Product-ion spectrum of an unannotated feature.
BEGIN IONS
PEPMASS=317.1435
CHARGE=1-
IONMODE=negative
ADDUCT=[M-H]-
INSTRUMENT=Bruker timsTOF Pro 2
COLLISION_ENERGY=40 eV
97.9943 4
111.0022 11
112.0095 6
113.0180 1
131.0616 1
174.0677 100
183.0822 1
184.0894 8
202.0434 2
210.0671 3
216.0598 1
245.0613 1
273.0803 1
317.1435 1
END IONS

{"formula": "C16H22N4OS", "smiles": "CCN(CC)Cc1csc(NC(=O)CCc2ccncc2)n1", "name": "N-{4-[(diethylamino)methyl]-1,3-thiazol-2-yl}-3-(pyridin-4-yl)propanamide"}
